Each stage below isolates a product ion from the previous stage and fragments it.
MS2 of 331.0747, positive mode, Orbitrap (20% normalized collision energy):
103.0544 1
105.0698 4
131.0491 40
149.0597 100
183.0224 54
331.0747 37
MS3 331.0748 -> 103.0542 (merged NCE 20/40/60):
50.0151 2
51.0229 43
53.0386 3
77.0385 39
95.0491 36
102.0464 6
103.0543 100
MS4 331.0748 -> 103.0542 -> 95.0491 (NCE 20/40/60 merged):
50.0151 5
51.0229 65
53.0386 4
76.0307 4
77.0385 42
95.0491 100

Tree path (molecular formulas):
C16H15N2O4S+ -(C8H8N2O4S)-> C8H7+
1. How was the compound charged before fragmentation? [M+H]+
2. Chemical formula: C16H14N2O4S
3. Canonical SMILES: N(CCc1cccc(C(=O)O)c1)S(=O)(=O)c1ccccc1C#N
